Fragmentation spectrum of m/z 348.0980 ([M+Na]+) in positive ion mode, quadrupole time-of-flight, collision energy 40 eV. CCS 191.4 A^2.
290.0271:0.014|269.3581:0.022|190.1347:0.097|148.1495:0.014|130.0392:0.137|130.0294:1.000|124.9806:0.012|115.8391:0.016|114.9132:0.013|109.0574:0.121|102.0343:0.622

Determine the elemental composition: C16H20ClNO4. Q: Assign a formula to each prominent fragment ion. 130.0294 C8H4NO+; 102.0343 C7H4N+. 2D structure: Cc1cc(C(=O)NCC(C(=O)O)C2CCOCC2)ccc1Cl.
